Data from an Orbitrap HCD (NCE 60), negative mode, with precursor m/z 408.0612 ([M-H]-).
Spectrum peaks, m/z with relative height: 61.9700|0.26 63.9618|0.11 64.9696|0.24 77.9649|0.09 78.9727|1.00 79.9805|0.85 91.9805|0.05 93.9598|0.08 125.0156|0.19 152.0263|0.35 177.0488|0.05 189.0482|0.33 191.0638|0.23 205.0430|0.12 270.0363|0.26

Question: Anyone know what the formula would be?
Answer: C18H20ClN3O2S2
Question: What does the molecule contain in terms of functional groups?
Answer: sulfonamide, benzene ring, thiophene, pyrazole, aryl chloride
Question: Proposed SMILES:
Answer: Cc1cc(-c2c(C)sc(C)c2S(=O)(=O)NCCc2ccc(Cl)cc2)n[nH]1
Question: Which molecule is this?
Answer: N-[2-(4-CHLOROPHENYL)ETHYL]-2,5-DIMETHYL-4-(3-METHYL-1H-PYRAZOL-5-YL)THIOPHENE-3-SULFONAMIDE
